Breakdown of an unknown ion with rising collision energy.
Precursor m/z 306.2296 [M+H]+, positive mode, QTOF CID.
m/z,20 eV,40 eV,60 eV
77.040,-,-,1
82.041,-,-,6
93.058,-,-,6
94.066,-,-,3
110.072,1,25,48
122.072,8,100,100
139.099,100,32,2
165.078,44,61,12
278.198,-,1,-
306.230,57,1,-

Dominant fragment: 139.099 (C6H11N4+) at low energy, 122.072 (C6H8N3+) at high energy.
fragments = 165.078 C7H9N4O+; 139.099 C6H11N4+; 122.072 C6H8N3+; 110.072 C5H8N3+
formula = C16H27N5O
smiles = CC(C)CC1(CNC(=O)NCc2nnc3n2CCC3)CCC1
